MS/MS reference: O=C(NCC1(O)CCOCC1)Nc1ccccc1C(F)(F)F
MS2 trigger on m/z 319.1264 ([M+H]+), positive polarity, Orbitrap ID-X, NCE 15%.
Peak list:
301.1157 999 C14H16F3N2O2+
97.0646 246 C6H9O+
271.1052 191 C13H14F3N2O+
114.0911 144 C6H12NO+
319.1250 67 C14H18F3N2O3+
84.0806 43 C5H10N+
180.9840 30
205.0582 29 C8H8F3N2O+
96.0806 26 C6H10N+
162.0523 22 C7H7F3N+
